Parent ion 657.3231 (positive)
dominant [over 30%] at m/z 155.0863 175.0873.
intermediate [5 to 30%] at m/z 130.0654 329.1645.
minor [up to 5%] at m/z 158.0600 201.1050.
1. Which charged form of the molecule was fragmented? [2M+H]+
2. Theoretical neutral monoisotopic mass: 328.1576
3. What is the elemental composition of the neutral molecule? C22H20N2O
4. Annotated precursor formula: C44H41N4O2+
5. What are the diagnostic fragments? 130.0654 = indolylmethyl (quinolinium)
6. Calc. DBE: 14
7. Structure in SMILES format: C(C)(NC(=O)Cc1c[nH]c2ccccc12)c1ccc2ccccc2c1
8. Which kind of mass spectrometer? Bruker timsTOF Pro 2
9. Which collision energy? 40 eV
10. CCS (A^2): 245.9
